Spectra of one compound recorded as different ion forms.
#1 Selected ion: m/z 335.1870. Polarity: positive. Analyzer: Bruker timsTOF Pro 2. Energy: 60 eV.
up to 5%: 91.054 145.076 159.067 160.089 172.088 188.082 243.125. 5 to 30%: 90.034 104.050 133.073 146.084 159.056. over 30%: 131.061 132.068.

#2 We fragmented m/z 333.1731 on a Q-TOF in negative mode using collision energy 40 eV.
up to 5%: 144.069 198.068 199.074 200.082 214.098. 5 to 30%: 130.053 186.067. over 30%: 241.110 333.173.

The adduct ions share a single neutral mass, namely 334.1797 from 335.1870 as [M+H]+; 334.1804 from 333.1731 as [M-H]-.
FORMULA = C20H22N4O
FRAGMENTS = from the [M+H]+ precursor, 159.056 C9H7N2O+, 146.084 C9H10N2+, 132.068 C8H8N2+, 131.061 C8H7N2+, 104.050 C7H6N+
SMILES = Cc1nc2cc(C(=O)N3CCN(Cc4ccccc4)CC3)ccc2[nH]1
NAME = 5-(4-benzylpiperazine-1-carbonyl)-2-methyl-1H-1,3-benzodiazole
